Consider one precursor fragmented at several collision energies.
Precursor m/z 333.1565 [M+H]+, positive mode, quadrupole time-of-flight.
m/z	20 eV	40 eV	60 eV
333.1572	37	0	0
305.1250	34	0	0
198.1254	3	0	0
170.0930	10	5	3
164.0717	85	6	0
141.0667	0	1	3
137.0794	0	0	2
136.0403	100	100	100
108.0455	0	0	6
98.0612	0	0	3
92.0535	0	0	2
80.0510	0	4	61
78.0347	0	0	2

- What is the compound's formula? C16H20N4O4
- Proposed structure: CCOc1nccc(C)c1C(=O)N1CCCC2(C1)NC(=O)NC2=O
- Identify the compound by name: 7-(2-ethoxy-4-methylpyridine-3-carbonyl)-1,3,7-triazaspiro[4.5]decane-2,4-dione
